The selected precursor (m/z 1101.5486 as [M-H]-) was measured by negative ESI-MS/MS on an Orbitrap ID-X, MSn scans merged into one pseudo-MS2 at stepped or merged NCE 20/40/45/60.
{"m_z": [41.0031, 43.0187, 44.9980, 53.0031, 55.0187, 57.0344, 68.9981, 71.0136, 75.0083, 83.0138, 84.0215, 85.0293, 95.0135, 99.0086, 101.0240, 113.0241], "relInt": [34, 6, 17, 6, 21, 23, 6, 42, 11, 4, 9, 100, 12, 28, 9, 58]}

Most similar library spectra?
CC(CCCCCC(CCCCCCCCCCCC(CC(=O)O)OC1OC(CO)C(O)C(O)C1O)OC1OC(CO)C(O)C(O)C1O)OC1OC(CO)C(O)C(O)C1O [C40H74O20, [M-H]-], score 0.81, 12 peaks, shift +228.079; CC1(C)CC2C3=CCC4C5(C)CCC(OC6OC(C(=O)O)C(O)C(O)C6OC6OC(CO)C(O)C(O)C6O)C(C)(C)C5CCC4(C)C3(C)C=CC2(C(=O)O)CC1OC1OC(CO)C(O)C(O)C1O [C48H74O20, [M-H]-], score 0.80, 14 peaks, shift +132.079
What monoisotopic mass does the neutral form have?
1102.5560
Formula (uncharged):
C54H86O23
Main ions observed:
113.0241 C5H5O3-, 99.0086 C4H3O3-, 85.0293 C4H5O2-, 71.0136 C3H3O2-, 57.0344 C3H5O-, 55.0187 C3H3O-, 44.9980 CHO2-, 41.0031 C2HO-
Motif-indicating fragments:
113.0241 = hexuronic-acid or hexose ring fragment
What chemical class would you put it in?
Terpene glycosides
Origin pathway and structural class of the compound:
Terpenoids / Triterpenoids / Oleanane triterpenoids
Molecular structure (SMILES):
CC1OC(OC2C(C(=O)O)OC(OC3CCC4(C)C(CCC5(C)C4CC=C4C6CC(C)(C)CCC6(C(=O)OC6OC(CO)C(O)C(O)C6O)CCC45C)C3(C)C)C(OC3OC(CO)C(O)C(O)C3O)C2O)C(O)C(O)C1O
